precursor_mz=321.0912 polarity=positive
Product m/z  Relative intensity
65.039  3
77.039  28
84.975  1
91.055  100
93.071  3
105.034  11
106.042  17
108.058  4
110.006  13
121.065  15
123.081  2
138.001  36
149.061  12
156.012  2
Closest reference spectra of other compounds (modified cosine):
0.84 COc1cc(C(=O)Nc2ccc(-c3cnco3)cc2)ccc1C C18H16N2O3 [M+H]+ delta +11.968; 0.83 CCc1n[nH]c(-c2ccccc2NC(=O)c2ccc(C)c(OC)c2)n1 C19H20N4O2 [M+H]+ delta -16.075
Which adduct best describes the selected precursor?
[M+H]+
Which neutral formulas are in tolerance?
C15H16N2O4S (+2.6 ppm), C11H20F3O3PS (+5.1 ppm), C11H22ClFO5S (-6.6 ppm), C20H16O2S (-9.9 ppm); 79 CHNOPSFCl formulas within 10 ppm
Empirical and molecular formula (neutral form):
C15H16N2O4S
Interpreted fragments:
138.001 C6H4NOS+, 121.065 C8H9O+, 110.006 C5H4NS+, 108.058 C7H8O+, 106.042 C7H6O+, 105.034 C7H5O+, 91.055 C7H7+, 77.039 C6H5+
Assigned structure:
COc1cc(C(=O)NCCc2nc(C(=O)O)cs2)ccc1C
MS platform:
Bruker timsTOF Pro 2
CE:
60 eV
Collision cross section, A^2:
176.0
